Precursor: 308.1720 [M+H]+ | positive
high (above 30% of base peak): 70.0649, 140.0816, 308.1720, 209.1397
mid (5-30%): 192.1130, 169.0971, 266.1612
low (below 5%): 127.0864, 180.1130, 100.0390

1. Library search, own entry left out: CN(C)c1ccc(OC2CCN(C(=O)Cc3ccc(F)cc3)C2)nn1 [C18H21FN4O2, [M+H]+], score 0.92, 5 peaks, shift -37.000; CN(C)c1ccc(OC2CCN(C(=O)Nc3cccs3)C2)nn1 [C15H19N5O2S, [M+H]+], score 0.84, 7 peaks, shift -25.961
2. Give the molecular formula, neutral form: C14H21N5O3
3. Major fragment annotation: 209.1397 C10H17N4O+, 192.1130 C10H14N3O+, 169.0971 C8H13N2O2+, 140.0816 C6H10N3O+, 70.0649 C4H8N+
4. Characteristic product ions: 70.0649 = pyrrolinium (proline/pyrrolidine immonium)
5. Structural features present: amide; pyrrolidine
6. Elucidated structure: n1nc(OC2CCN(C(=O)CNC(C)=O)C2)ccc1N(C)C
7. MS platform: Orbitrap ID-X
8. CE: NCE 20
